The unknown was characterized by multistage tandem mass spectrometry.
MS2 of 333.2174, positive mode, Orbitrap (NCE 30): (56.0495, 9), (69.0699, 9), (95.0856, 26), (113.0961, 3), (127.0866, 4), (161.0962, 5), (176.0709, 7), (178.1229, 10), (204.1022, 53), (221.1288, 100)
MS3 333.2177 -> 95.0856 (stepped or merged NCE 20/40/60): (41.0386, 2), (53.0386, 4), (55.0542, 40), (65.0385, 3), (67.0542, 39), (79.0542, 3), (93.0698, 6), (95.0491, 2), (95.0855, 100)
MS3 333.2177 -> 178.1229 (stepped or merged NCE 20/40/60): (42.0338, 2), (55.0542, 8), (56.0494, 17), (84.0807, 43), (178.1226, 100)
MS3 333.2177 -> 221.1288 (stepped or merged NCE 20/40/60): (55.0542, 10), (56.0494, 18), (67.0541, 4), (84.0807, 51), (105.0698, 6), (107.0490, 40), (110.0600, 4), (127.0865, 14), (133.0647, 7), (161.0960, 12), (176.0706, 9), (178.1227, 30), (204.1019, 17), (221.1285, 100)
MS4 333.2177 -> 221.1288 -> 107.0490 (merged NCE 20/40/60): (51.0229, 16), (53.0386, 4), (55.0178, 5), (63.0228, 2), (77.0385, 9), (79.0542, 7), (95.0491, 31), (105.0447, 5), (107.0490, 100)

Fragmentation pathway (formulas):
C19H29N2O3+ -(C12H18N2O3)-> C7H11+
C19H29N2O3+ -(C8H13NO2)-> C11H16NO+
C19H29N2O3+ -(C7H12O)-> C12H17N2O2+ -(C5H10N2O)-> C7H7O+
{"adduct": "[M+H]+", "formula": "C19H28N2O3", "smiles": "CC1(C)CC(NC(=O)N2CCC(c3ccc(O)cc3)CC2)CCO1"}
